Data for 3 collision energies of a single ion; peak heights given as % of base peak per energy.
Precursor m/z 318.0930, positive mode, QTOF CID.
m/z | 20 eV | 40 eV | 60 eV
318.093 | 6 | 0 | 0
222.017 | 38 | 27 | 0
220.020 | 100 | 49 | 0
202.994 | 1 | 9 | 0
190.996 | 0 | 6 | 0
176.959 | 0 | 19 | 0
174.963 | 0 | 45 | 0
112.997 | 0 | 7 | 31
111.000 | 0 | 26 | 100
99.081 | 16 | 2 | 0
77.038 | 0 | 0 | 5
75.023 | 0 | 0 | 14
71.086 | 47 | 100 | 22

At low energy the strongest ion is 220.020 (C8H11ClNO2S+), but at high energy 111.000 (C6H4Cl+) outgrows it.
Adduct:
[M+H]+
Assign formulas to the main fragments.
220.020 C8H11ClNO2S+, 174.963 C6H4ClO2S+, 111.000 C6H4Cl+, 99.081 C6H11O+, 75.023 C6H3+, 71.086 C5H11+
Formula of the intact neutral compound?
C14H20ClNO3S
Molecular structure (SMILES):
c1cc(S(=O)(=O)CCNC(=O)C(CC)CC)ccc1Cl
